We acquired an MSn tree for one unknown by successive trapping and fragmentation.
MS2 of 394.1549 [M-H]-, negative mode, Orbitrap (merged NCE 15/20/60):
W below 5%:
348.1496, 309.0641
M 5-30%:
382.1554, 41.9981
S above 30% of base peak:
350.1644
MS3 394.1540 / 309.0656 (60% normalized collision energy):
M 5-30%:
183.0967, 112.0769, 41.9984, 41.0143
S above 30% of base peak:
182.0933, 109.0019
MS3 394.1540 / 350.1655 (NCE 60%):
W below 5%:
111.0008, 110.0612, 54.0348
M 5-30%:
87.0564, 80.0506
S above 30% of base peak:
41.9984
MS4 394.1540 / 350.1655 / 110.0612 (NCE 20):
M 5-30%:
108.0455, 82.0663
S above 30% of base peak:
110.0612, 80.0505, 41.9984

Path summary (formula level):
C19H25ClN3O4-, minus CO2 gives C18H25ClN3O2-, minus C12H17ClN2O gives C6H8NO-
{"formula": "C19H26ClN3O4", "smiles": "C1(C(=O)NC(CC)(C(=O)O)c2ccc(Cl)cc2)CCN(C(=O)N(C)C)CC1"}
